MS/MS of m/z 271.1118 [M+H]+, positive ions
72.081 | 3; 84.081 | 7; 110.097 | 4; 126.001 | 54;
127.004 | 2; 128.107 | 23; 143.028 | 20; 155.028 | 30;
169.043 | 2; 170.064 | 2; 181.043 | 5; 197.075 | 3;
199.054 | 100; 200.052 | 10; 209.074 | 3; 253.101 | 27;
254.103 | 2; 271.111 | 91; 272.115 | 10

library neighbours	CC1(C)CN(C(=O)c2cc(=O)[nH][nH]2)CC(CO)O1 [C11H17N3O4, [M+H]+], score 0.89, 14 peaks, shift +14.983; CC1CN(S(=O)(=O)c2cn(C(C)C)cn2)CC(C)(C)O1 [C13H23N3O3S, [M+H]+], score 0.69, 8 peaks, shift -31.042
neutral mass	270.1038
formula	C12H18N2O3S
smiles	C1N(C(=O)c2cc(C)sn2)CC(CO)OC1(C)C
instrument	Bruker timsTOF Pro 2
collision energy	20 eV
ccs	159.6
